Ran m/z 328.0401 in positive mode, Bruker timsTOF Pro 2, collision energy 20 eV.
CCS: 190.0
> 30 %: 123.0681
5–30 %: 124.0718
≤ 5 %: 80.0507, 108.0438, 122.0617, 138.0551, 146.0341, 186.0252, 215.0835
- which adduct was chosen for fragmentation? [M+H]+
- Possible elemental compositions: C14H14ClNO4S (-1.2 ppm), C8H16ClF2NO6S (-8.2 ppm), C9H14FN3O5S2 (-9.4 ppm); 89 CHNOPSFCl formulas within 10 ppm
- Which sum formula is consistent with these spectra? C14H14ClNO4S
- Note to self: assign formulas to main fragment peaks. 123.0681 C7H9NO+; 108.0438 C6H6NO+; 80.0507 C5H6N+
- Proper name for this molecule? 5-chloro-2-methoxy-N-(2-methoxyphenyl)benzene-1-sulfonamide
- Resolved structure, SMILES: COc1ccccc1NS(=O)(=O)c1cc(Cl)ccc1OC
